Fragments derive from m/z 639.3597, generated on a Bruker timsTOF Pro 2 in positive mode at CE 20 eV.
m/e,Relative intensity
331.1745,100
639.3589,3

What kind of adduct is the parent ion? [2M+Na]+
Elemental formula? C15H24N4O3
Key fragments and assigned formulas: 331.1745 C15H24N4NaO3+
